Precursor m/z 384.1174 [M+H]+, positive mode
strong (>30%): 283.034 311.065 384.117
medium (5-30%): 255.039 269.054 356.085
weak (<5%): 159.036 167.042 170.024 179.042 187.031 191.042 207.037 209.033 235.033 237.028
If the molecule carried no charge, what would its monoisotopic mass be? 383.1093
Determine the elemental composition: C17H16F3N3O4
MS2 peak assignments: 356.085 C15H13F3N3O4+, 311.065 C14H10F3N2O3+, 283.034 C12H6F3N2O3+
Groups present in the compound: ester; amide; alcohol; benzene ring; pyrazole; trifluoromethyl
What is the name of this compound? ethyl 1-[4-(3-hydroxyazetidine-1-carbonyl)phenyl]-5-(trifluoromethyl)-1H-pyrazole-4-carboxylate
Annotation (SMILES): CCOC(=O)c1cnn(-c2ccc(C(=O)N3CC(O)C3)cc2)c1C(F)(F)F
MS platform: Bruker timsTOF Pro 2
Which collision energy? stepped 20/40/60 eV
Collision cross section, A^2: 194.5
